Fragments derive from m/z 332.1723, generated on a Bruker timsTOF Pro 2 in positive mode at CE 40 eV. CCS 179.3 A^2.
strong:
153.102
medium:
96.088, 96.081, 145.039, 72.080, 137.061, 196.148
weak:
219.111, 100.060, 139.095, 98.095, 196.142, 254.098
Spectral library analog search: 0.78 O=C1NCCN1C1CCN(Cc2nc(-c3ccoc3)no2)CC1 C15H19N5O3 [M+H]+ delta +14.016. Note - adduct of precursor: [M+H]+. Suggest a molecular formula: C16H21N5O3. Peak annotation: 153.102 C8H13N2O+, 145.039 C8H5N2O+, 98.095 C6H12N+, 96.081 C6H10N+, 72.080 C4H10N+. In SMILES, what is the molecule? CN1CCN(C2CCN(Cc3nc(-c4ccoc4)no3)CC2)C1=O.
